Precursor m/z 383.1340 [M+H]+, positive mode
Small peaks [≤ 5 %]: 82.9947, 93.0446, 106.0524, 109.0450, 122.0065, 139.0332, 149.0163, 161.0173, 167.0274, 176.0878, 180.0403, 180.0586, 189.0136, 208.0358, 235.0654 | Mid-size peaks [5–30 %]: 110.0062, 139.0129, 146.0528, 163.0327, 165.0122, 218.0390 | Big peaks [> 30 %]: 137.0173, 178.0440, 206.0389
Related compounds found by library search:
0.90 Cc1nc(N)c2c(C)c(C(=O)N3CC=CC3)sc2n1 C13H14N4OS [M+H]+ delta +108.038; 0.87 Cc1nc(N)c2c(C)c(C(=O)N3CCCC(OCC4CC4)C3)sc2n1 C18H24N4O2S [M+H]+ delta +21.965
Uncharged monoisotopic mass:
382.1264
Which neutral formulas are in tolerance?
C20H19FN4OS (+1.0 ppm), C14H27ClF3O4P (-5.3 ppm), C15H26O9S (-7.9 ppm), C11H22ClF3N4O5 (+9.5 ppm); 138 CHNOPSFCl formulas within 10 ppm
Formula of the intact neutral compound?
C20H19FN4OS
Which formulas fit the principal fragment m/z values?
218.0390 C10H8N3OS+, 206.0389 C9H8N3OS+, 163.0327 C8H7N2S+, 161.0173 C8H5N2S+, 146.0528 C10H7F+
Annotated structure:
Cc1nc(N)c2c(C)c(C(=O)N3CC=C(c4ccccc4F)CC3)sc2n1
Instrument:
Bruker timsTOF Pro 2
Energy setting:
60 eV
Collision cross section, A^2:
198.3
